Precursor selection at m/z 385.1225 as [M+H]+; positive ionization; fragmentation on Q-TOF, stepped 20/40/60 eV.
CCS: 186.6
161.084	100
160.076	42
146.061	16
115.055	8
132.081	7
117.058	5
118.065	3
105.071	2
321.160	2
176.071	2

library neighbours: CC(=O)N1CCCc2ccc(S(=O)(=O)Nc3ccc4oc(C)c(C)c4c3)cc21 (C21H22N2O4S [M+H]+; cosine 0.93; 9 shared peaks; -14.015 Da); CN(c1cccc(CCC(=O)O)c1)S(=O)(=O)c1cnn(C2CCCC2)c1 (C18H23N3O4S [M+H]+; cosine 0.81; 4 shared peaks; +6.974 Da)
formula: C20H20N2O4S
smiles: S(=O)(=O)(Nc1ccc2oc(C)c(C)c2c1)c1ccc2c(c1)N(C(C)=O)CC2
